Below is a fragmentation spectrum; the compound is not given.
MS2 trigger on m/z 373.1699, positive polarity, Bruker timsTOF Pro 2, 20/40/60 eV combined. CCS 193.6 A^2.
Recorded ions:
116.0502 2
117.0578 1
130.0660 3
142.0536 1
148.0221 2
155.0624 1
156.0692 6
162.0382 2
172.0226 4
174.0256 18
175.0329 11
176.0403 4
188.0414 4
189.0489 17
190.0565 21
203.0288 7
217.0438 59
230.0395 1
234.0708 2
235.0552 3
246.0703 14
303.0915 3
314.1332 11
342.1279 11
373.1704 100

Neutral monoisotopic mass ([M+H]+): 373.1699 - 1.0073 = 372.1626 Da
Formula: C19H24N4O2S, +1.7 ppm, RDBE 10 (one of 84 candidates at 10 ppm).
Fragment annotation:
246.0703 C12H12N3OS+, loss of C7H13NO
217.0438 C11H9N2OS+, loss of C8H16N2O
190.0565 C10H10N2S+, loss of C9H15N2O2
189.0489 C10H9N2S+, loss of C9H16N2O2
174.0256 C9H6N2S+, loss of C10H19N2O2
For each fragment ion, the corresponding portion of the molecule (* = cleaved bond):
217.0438 *C(=O)c1cccc(-n2ccnc2SC)c1
190.0565 *c1cccc(-n2ccnc2SC)c1
189.0489 *c1cccc(-n2ccnc2SC)c1
174.0256 *Sc1nccn1-c1cccc(*)c1
Structure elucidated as C=C(CC)CN(CC(=O)NC)C(=O)c1cccc(-n2ccnc2SC)c1; its formula is C19H24N4O2S.
